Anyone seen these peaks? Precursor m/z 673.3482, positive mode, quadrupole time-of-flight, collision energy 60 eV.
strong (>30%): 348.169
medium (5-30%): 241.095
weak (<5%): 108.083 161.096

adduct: [2M+Na]+
formula: C19H23N3O2
name: N-[(1-ethyl-1H-pyrrol-3-yl)methyl]-N-methyl-2-(2-oxo-1,2,3,4-tetrahydroquinolin-4-yl)acetamide
smiles: CCn1ccc(CN(C)C(=O)CC2CC(=O)Nc3ccccc32)c1
